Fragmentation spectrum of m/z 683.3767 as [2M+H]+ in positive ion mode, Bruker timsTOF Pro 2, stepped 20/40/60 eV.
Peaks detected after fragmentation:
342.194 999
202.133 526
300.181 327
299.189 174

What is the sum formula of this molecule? C18H23N5O2
Give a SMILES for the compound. Cc1cc(C)cc(-n2nc(NC(=O)C3CCCN3C(N)=O)cc2C)c1
